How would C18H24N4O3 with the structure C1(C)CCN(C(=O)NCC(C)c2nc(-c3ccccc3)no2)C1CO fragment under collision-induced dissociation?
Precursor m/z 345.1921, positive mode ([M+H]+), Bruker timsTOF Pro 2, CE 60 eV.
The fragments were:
77.0393 | 55 "C6H5+" / 79.0550 | 59 "C6H7+" / 81.0705 | 89 "C6H9+" / 82.0668 | 44 "C5H8N+" / 98.0972 | 94 "C6H12N+" / 104.0501 | 65 "C7H6N+" / 116.1079 | 49 "C6H14NO+" / 119.0613 | 100 "C7H7N2+"
